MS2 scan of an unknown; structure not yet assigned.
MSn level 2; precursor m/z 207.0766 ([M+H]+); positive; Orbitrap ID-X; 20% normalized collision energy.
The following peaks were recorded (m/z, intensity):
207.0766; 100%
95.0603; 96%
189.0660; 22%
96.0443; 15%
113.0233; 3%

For [M+H]+ the neutral molecule weighs 207.0766 - 1.0073 = 206.0693.
The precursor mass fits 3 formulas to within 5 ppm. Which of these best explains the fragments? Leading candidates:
C10H10N2O3 +0.9 ppm, 100%
C8H12F2N2S +1.9 ppm, 73%
C7H11FN2O4 -4.7 ppm, 84%
Best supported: C10H10N2O3, mass error +0.9 ppm, RDBE 7.
Annotated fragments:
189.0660 C10H9N2O2+, loss of water (H2O)
113.0233 C5H5O3+, loss of C5H6N2
96.0443 C5H6NO+, loss of C5H5NO2
95.0603 C5H7N2+, loss of C5H4O3
The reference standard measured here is rac-(1r,2s)-2-[(pyridin-4-yl)carbamoyl]cyclopropane-1-carboxylic acid, C10H10N2O3, c1cc(NC(=O)C2CC2C(=O)O)ccn1.
